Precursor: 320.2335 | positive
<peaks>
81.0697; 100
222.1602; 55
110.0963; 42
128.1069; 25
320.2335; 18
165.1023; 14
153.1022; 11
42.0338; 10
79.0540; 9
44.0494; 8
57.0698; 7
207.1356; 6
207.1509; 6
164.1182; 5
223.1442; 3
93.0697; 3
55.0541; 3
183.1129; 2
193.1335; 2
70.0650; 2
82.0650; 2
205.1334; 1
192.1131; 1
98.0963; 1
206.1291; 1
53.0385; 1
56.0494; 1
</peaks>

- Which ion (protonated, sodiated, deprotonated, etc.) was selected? [M+H]+
- Which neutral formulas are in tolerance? C18H29N3O2 (+0.8 ppm), C11H29N9S (-1.4 ppm), C15H30FN3O3 (-2.8 ppm), C13H30ClN7 (+3.5 ppm), C17H34ClNO2 (-5.0 ppm); 6 CHNOPSFCl formulas within 5 ppm
- Which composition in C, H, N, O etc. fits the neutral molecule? C18H29N3O2
- double_bond_equivalents: 6
- Assigned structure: CC(C)(C)c1ccc(=O)n(CC2CN(C3CCCCC3O)C2)n1
- Which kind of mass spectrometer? Orbitrap ID-X
- Which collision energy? NCE 60%
